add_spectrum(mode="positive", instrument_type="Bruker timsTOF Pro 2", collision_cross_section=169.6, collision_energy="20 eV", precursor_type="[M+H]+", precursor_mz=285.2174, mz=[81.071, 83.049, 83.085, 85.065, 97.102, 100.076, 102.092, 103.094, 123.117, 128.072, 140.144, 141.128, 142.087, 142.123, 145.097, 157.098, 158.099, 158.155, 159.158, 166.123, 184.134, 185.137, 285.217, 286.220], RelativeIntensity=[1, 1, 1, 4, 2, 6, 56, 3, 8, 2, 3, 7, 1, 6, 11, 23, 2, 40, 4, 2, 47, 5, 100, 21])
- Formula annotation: C15H28N2O3
- Substructure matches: urea
- SMILES: CC(C)(C)C1OCCC1CNC(=O)NCC1CCOC1
